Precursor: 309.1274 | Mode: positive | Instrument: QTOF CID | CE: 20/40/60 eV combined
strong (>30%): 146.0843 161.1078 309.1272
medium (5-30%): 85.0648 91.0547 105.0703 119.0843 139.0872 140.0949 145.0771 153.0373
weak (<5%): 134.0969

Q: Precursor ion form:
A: [M+H]+
Q: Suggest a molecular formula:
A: C15H20N2O3S
Q: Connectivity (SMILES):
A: Cc1ccc(S(=O)(=O)Cc2noc(CC(C)C)n2)cc1C
